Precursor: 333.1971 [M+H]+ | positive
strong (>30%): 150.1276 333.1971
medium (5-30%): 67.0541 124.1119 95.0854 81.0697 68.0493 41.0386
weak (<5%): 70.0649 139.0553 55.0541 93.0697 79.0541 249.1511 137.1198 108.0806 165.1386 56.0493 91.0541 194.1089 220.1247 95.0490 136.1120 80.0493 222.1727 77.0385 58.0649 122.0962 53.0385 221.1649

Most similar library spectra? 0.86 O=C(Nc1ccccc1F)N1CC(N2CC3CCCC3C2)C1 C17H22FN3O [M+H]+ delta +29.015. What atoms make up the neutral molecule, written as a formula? C19H25FN2O2. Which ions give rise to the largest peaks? 150.1276 C10H16N+, 124.1119 C8H14N+, 95.0854 C7H11+, 81.0697 C6H9+, 67.0541 C5H7+. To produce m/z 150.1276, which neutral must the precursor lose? C9H10FNO2. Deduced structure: CC(Oc1ccccc1F)C(=O)N1CC(N2CC3CCCC3C2)C1. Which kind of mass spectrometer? Orbitrap ID-X, MSn scans merged into one pseudo-MS2. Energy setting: stepped or merged NCE 20/30/40/60.
